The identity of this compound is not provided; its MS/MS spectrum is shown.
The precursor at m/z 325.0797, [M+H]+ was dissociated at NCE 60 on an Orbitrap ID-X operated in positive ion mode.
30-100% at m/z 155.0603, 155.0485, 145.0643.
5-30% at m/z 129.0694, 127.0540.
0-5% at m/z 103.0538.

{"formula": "C18H13FN2OS", "smiles": "O=C(NC(=S)Nc1ccccc1F)c1ccc2ccccc2c1", "name": "N-[(2-fluorophenyl)carbamothioyl]naphthalene-2-carboxamide"}
